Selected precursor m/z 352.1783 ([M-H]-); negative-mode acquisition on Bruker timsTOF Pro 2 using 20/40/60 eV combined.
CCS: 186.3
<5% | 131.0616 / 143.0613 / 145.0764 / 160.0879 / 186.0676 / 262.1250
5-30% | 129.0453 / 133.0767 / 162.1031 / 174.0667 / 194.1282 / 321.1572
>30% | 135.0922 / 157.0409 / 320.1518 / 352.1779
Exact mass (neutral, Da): 353.1852. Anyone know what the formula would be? C19H23N5O2. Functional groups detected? amide, methoxy, pyridine, pyrrolidine, imidazole. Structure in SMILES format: C1(OC)CC(c2nc(C)c(C)[nH]2)N(C(=O)Cc2c[nH]c3ncccc23)C1.
